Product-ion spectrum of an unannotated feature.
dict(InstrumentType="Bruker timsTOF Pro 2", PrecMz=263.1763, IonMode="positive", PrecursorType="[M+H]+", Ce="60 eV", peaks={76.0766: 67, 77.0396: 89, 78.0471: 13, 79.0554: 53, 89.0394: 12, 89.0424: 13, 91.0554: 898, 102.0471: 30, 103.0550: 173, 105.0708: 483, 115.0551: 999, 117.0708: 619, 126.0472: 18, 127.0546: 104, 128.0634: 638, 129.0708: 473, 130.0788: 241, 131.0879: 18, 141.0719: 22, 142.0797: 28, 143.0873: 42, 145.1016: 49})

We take [M+H]+, so the intact neutral weighs 263.1763 - 1.0073 = 262.1690 Da.
Candidates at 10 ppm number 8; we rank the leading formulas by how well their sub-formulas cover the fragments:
C15H22N2O2 +3.4 ppm, 97%
C8H19FN8O +9.3 ppm, 67%
C12H26N2O2S -9.4 ppm, 4%
C8H22N8S +0.8 ppm, 2%
C12H23FN2O3 -0.9 ppm, 2%
C15H22N2O2 was retained as the molecular formula: +3.4 ppm, RDBE 6, best fragment agreement.
Fragment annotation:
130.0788 C10H10+, loss of C5H13N2O2
129.0708 C10H9+, loss of C5H14N2O2
128.0634 C10H8+, loss of C5H15N2O2
117.0708 C9H9+, loss of C6H14N2O2
115.0551 C9H7+, loss of C6H16N2O2
105.0708 C8H9+, loss of C7H14N2O2
91.0554 C7H7+, loss of C8H16N2O2; benzyl/tropylium
Structural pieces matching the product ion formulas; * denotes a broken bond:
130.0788 *C1(C)Cc2ccccc2C1
129.0708 *C1(C)Cc2ccccc2C1
128.0634 *CC1(*)Cc2ccccc2C1
117.0708 *C1(*)Cc2ccccc2C1
So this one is 3-(3-hydroxypropyl)-1-[(2-methyl-2,3-dihydro-1H-inden-2-yl)methyl]urea, C15H22N2O2, with SMILES CC1(CNC(=O)NCCCO)Cc2ccccc2C1.
